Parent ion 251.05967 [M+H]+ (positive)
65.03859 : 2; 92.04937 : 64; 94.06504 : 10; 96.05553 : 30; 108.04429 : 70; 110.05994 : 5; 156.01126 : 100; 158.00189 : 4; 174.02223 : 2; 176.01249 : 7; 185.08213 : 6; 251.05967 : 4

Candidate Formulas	C10H10N4O2S (-0.2 ppm), C7H14ClF3N2S (+2.2 ppm), C5H13F2N2O5P (-2.5 ppm), C18H6N2 (-2.8 ppm); 15 CHNOPSFCl formulas within 5 ppm
Formula	C10H10N4O2S
Fragments	156.01126 C6H6NO2S+; 96.05553 C4H6N3+; 92.04937 C6H6N+
Class	Benzene and substituted derivatives / Benzenesulfonamides
Groups	aniline nitrogen; sulfonamide; benzene ring; pyrimidine
Smiles	Nc1ccc(S(=O)(=O)Nc2ncccn2)cc1
Name	sulfadiazine
Instrument	Orbitrap ID-X
Collision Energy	30% (normalized)
